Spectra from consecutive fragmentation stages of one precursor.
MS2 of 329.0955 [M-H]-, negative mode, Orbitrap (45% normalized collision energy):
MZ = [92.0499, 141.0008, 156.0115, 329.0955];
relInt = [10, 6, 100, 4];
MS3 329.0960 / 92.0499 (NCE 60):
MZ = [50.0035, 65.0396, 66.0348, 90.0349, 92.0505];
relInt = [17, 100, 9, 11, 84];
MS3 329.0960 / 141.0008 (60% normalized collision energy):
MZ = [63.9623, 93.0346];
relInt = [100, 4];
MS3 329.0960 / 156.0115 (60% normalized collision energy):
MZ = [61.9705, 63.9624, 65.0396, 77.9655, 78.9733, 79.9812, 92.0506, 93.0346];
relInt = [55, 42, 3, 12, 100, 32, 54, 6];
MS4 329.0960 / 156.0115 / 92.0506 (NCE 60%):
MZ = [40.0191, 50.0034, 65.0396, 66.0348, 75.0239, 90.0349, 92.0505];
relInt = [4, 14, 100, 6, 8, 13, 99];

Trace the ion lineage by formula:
C17H17N2O3S-, minus C11H11NO3S gives C6H6N-
C17H17N2O3S-, minus C11H12N2O gives C6H5O2S-
C17H17N2O3S-, minus C11H11NO gives C6H6NO2S-, minus O2S gives C6H6N-
{"formula": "C17H18N2O3S", "smiles": "O=C1CC(CNS(=O)(=O)c2ccccc2)CN1c1ccccc1"}
